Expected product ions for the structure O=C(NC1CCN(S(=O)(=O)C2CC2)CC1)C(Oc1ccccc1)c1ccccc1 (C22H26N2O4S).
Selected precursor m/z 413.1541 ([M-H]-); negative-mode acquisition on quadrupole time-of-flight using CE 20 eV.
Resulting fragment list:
- 279.1181|100%
- 413.1558|76%
- 183.0812|35%
- 105.0348|22%
- 105.0017|10%
- 77.0400|3%
- 93.0340|2%
CCS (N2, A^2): 197.8
